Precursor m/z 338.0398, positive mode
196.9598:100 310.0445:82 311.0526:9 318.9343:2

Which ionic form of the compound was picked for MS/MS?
[M+H-NH3]+
Neutral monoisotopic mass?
354.0579
Formula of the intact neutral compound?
C15H19BrN2O3
What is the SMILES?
COCC1(C(N)=O)CCCN1C(=O)c1ccc(C)c(Br)c1
Instrument:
Bruker timsTOF Pro 2
Energy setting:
20 eV
CCS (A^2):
163.7
